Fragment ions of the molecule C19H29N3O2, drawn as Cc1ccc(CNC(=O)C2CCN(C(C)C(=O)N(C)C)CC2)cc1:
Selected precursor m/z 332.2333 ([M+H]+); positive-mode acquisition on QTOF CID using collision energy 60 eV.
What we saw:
BIG PEAKS [over 30%] at m/z 105.0705 [C8H9+].
MID-SIZE PEAKS [5 to 30%] at m/z 110.0968 [C7H12N+], 79.0546 [C6H7+], 138.0921 [C8H12NO+], 77.0390 [C6H5+], 103.0545 [C8H7+], 82.0654 [C5H8N+], 81.0703 [C6H9+].
